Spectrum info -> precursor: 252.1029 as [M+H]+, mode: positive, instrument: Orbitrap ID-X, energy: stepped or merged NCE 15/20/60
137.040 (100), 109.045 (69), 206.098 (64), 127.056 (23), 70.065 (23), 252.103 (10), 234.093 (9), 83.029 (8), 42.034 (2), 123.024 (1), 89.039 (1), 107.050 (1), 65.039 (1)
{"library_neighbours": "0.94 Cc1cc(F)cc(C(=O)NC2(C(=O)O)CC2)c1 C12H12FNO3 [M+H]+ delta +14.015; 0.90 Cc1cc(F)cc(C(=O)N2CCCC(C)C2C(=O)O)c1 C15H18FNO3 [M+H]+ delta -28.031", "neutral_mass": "251.0958", "candidate_formulas": "C10H19Cl2N3 (+0.1 ppm), C11H16F3NS (+0.3 ppm), C13H14FNO3 (-0.6 ppm), C6H14FN7OS (-3.3 ppm), C7H15FN5O2P (+3.5 ppm); 9 CHNOPSFCl formulas within 5 ppm", "formula": "C13H14FNO3", "smiles": "Cc1cc(F)cc(C(=O)NC2(C(=O)O)CCC2)c1"}
